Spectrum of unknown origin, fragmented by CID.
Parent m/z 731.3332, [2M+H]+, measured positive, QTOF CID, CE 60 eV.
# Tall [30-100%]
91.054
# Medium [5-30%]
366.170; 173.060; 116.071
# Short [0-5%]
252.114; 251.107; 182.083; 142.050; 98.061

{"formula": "C22H23NO4", "smiles": "O=C(O)C1CCN(C(=O)C2CC2c2ccc(OCc3ccccc3)cc2)C1"}
